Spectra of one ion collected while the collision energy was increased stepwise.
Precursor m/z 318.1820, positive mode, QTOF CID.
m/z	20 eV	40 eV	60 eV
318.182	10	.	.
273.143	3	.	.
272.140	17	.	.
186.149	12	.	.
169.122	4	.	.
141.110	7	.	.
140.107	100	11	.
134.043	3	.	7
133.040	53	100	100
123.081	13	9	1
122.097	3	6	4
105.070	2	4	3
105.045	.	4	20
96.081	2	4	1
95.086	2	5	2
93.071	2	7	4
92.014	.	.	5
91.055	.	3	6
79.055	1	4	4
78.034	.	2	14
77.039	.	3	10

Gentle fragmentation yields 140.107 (C8H14NO+) as the main ion, while stronger fragmentation makes 133.040 (C7H5N2O+) the main ion.
ADDUCT: [M+H]+
FRAGMENTS: 272.140 C15H18N3O2+; 186.149 C10H20NO2+; 140.107 C8H14NO+; 133.040 C7H5N2O+; 123.081 C8H11O+; 105.045 C6H5N2+; 78.034 C5H4N+
FORMULA: C17H23N3O3
SMILES: C1CC2(CCO1)C(NC(=O)c1cc(C#N)[nH]c1C)CC2OCC
NAME: 5-cyano-N-[(1R,3R)-3-ethoxy-7-oxaspiro[3.5]nonan-1-yl]-2-methyl-1H-pyrrole-3-carboxamide
